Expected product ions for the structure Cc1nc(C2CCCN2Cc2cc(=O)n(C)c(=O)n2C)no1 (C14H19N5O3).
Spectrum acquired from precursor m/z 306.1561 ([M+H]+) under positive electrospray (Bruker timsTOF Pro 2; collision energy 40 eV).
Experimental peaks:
High | 125.071 / 153.066 / 222.124
Mid | 96.045 / 124.076 / 137.108 / 165.103
Low | 70.065 / 106.066 / 108.081 / 134.061 / 166.101
Collision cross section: 168.2
